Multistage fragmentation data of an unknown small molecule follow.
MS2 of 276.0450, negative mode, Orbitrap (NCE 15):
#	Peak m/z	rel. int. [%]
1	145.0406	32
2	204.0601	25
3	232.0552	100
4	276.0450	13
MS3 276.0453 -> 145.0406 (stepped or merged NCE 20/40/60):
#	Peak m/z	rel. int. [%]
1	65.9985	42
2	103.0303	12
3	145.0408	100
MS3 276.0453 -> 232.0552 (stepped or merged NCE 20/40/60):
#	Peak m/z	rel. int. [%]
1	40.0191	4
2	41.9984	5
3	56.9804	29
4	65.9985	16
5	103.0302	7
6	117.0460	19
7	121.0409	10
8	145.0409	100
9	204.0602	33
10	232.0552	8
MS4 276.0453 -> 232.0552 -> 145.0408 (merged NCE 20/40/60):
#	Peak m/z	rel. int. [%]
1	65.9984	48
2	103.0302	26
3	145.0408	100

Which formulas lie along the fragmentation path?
C12H10N3O3S- -(CO2)-> C11H10N3OS-
adduct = [M-H]-
formula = C12H11N3O3S
smiles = O=C(O)c1csc(CCNC(=O)c2ccccn2)n1
